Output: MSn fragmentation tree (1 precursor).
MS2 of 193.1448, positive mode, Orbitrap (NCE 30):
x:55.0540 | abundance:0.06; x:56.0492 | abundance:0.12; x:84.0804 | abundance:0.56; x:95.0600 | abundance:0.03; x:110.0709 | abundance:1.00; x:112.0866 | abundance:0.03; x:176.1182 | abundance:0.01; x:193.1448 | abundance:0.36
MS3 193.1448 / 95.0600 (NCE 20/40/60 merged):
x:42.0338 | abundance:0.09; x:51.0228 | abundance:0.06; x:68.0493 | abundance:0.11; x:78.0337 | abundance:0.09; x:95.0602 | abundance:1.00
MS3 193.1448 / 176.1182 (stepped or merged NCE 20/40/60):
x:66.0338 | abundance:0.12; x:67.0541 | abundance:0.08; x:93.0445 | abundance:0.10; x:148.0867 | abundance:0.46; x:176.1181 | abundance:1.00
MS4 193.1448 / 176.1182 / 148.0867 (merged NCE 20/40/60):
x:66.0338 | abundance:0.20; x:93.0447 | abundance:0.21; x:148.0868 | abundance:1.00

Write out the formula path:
C10H17N4+, minus C5H10N2 gives C5H7N2+
C10H17N4+, minus H3N gives C10H14N3+, minus C2H4 gives C8H10N3+
Precursor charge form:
[M+H]+
Neutral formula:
C10H16N4
Translate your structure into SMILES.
Cc1cc(NC2CCNCC2)ncn1
Compound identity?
6-methyl-N-(piperidin-4-yl)pyrimidin-4-amine
